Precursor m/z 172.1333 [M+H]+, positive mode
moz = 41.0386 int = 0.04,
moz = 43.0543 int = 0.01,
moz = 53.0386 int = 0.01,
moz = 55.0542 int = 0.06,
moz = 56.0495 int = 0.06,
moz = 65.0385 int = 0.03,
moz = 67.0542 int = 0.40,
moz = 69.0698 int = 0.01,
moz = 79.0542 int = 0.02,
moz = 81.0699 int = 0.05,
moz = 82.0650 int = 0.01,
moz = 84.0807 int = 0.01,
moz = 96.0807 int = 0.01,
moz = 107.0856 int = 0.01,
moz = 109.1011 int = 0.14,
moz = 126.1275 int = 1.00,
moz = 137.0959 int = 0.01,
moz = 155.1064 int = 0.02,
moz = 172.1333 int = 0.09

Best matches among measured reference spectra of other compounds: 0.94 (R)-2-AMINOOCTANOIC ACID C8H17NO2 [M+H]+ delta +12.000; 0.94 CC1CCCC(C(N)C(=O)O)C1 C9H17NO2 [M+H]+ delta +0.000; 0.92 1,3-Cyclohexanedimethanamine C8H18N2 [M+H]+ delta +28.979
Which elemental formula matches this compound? C9H17NO2
Assigned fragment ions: 126.1275 C8H16N+, 109.1011 C8H13+, 67.0542 C5H7+
Predicted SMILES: C1CC(N)(C(=O)O)CCC1CC
MS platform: Orbitrap ID-X, MSn scans merged into one pseudo-MS2
CE: stepped or merged NCE 20/30/40/60
